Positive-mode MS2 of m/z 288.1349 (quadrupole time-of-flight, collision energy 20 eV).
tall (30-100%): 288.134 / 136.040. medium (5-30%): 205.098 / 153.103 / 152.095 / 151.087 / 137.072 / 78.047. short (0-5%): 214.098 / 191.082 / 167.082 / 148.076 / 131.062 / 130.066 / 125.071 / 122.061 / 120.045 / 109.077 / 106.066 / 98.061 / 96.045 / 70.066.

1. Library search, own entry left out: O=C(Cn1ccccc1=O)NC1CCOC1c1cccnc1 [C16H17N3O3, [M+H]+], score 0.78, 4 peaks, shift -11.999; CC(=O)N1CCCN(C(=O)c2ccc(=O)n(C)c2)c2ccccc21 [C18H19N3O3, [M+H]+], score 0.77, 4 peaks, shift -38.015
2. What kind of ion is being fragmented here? [M+H]+
3. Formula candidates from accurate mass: C15H17N3O3 (+2.2 ppm), C12H21ClF3NO (+4.3 ppm), C11H23ClFNO4 (-8.2 ppm); 28 CHNOPSFCl formulas within 10 ppm
4. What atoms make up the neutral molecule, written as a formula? C15H17N3O3
5. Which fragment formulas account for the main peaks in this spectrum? 205.098 C11H13N2O2+; 153.103 C8H13N2O+; 152.095 C8H12N2O+; 151.087 C8H11N2O+; 137.072 C7H9N2O+; 136.040 C7H6NO2+; 109.077 C6H9N2+; 78.047 C6H6+
6. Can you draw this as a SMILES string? C1CC1N(Cc1cc(C)on1)Cc1ccccc1[N+](=O)[O-]
